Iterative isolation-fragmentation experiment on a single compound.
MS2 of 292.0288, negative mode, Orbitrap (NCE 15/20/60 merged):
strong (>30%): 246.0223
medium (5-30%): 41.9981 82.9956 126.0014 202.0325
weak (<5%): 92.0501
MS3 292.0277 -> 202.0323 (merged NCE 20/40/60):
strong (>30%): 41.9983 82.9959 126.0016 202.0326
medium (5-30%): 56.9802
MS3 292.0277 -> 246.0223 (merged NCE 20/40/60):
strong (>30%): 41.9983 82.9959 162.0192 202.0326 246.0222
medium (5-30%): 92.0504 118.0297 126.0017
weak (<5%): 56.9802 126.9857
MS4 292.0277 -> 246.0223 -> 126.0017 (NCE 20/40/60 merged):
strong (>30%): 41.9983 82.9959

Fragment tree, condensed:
C13H10NO5S- -(C2H2O4)-> C11H8NOS-
C13H10NO5S- -(CH2O2)-> C12H8NO3S- -(C7H4O2)-> C5H4NOS-
Question: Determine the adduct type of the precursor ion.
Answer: [M+HCOO]-
Question: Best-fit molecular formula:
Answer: C12H9NO3S
Question: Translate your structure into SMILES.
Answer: O=C(O)c1cccc(NC(=O)c2cccs2)c1
